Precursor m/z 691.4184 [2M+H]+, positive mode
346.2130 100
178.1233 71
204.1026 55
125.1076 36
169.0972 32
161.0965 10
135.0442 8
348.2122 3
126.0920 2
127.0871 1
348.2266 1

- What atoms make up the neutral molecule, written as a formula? C19H27N3O3
- Which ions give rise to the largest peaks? 346.2130 C19H28N3O3+, 204.1026 C12H14NO2+, 178.1233 C11H16NO+, 169.0972 C8H13N2O2+, 125.1076 C7H13N2+
- What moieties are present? amide, methoxy, urea, benzene ring, piperidine, pyrrolidine
- Suggested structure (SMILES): c1(OC)ccc(C2CCN(C(=O)NC3CCN(C(C)=O)CC3)C2)cc1
- Instrument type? Bruker timsTOF Pro 2
- CE: 40 eV
- CCS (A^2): 269.6
